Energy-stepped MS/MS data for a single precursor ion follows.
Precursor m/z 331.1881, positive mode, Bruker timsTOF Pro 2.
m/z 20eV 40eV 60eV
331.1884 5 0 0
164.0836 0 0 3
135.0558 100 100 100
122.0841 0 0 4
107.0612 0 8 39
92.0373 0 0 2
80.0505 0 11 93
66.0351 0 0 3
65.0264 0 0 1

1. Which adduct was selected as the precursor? [M+H]+
2. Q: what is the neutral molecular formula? C16H22N6O2
3. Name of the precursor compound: 5-{3-[3-(dimethylamino)-1,2,4-oxadiazol-5-yl]piperidine-1-carbonyl}-N-methylpyridin-2-amine
4. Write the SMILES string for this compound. CNc1ccc(C(=O)N2CCCC(c3nc(N(C)C)no3)C2)cn1
